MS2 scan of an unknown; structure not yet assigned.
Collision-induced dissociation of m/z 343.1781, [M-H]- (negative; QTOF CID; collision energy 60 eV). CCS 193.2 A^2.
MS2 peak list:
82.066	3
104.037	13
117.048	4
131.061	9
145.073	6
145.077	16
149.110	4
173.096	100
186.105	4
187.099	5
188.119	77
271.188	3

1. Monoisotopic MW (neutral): 344.1848
2. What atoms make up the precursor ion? C18H23N4O3-
3. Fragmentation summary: 188.119 C11H14N3-, 187.099 C10H11N4-, 186.105 C11H12N3-, 131.061 C8H7N2-, 82.066 C5H8N-
4. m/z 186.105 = C11H12N3-
5. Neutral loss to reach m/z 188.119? C7H9NO3
6. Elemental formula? C18H24N4O3
7. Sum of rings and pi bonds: 9
8. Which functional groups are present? carboxylic acid, amide, pyridine, pyrazole
9. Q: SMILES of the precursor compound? Cc1nn(C)c2nc(C(C)C)cc(C(=O)NC3(C(=O)O)CCCC3)c12
